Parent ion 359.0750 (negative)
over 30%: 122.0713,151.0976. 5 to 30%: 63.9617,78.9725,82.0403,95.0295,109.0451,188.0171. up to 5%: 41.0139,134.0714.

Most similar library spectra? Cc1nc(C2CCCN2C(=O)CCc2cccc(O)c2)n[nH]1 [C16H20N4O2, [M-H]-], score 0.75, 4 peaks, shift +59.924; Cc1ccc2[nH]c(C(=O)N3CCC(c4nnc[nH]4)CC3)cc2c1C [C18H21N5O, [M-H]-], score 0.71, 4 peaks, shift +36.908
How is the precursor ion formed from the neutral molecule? [M+Cl]-
Formula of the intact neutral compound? C14H17FN4O2S
Any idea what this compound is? 3-{1-[(3-FLUOROPHENYL)METHANESULFONYL]PYRROLIDIN-2-YL}-5-METHYL-4H-1,2,4-TRIAZOLE
In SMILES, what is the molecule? S(=O)(=O)(Cc1cccc(F)c1)N1CCCC1c1n[nH]c(C)n1
MS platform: Orbitrap ID-X
Energy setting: 60% (normalized)
